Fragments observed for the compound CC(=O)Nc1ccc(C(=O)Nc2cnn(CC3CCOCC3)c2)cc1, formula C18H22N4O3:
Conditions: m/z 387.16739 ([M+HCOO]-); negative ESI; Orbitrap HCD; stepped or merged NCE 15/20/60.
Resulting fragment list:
strong (>30%): 341.16153 [C18H21N4O3-]
medium (5-30%): 44.99764 92.04991 [C6H6N-] 108.01964 [C4H2N3O-] 134.06036
weak (<5%): 242.07991 299.15030 [C16H19N4O2-]
